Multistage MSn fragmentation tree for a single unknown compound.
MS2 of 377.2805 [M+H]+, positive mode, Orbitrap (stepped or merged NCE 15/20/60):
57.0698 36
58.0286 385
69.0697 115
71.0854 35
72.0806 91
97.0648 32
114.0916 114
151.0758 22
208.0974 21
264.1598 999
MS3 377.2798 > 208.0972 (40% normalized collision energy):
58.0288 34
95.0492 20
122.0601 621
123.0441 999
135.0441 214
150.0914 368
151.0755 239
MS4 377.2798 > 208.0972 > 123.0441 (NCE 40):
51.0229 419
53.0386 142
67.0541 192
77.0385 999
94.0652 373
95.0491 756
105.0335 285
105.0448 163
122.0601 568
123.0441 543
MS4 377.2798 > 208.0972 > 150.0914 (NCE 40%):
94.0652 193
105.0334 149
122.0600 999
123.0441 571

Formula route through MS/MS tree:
C22H37N2O3+ -(C11H23N)-> C11H14NO3+ -(C2H2O2)-> C9H12NO+
Formula: C22H36N2O3
Smiles: CCOc1cc(CNC2CCC(C)CC2)ccc1OCC(=O)NC(C)(C)C
